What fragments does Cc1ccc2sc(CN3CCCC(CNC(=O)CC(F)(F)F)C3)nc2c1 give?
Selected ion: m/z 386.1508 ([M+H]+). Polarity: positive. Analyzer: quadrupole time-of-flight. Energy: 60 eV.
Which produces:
BIG PEAKS (>30%): 237.121,162.038,110.097
MID-SIZE PEAKS (5-30%): 217.115,194.079,140.032,118.065,98.097,96.081,95.073,94.066,84.081,82.066,81.070,79.055,70.066
Ion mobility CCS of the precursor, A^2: 186.8
